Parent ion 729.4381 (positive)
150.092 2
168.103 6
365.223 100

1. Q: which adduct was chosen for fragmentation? [2M+H]+
2. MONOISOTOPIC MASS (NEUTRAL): 364.2151
3. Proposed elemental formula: C23H28N2O2
4. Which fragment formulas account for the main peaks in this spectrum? 365.223 C23H29N2O2+; 168.103 C9H14NO2+
5. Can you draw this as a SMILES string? c1(CCNC(=O)N2CC3CCC2C(CO)C3)cccc(-c2ccccc2)c1
6. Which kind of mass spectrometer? Bruker timsTOF Pro 2
7. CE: 40 eV
8. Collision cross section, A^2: 261.3
